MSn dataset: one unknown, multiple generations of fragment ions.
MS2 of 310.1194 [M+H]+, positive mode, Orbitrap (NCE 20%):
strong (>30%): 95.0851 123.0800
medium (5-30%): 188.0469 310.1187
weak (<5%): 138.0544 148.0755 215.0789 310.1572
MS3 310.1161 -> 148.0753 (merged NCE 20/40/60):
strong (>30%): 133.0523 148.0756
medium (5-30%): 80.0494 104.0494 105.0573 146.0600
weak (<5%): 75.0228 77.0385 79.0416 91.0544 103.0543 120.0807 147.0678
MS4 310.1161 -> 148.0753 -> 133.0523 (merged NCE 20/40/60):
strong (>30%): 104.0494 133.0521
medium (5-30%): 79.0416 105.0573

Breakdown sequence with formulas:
C16H21ClNO3+ -(C7H11ClO2)-> C9H10NO+ -(CH3)-> C8H7NO+
Neutral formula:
C16H20ClNO3
Structure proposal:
O(C)c1cc(NC(=O)C2CC3CCC2C3)c(OC)cc1Cl
